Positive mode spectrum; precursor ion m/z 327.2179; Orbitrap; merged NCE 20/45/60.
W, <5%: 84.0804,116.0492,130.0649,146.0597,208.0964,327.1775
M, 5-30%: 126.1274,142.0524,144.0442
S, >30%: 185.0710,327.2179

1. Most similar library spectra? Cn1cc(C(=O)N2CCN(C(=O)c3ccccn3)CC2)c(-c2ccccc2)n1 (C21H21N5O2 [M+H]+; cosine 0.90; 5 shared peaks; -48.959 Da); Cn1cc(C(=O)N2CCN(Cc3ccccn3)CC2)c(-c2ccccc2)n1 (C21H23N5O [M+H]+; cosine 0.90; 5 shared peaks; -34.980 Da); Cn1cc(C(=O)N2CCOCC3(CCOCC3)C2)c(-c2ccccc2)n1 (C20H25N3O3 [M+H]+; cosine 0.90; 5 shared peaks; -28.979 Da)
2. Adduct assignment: [M+H]+
3. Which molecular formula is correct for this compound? C19H26N4O
4. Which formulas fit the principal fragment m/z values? 185.0710 C11H9N2O+, 142.0524 C9H6N2+, 126.1274 C8H16N+
5. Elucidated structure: CC(C)N1CCC(NC(=O)c2cn(C)nc2-c2ccccc2)CC1
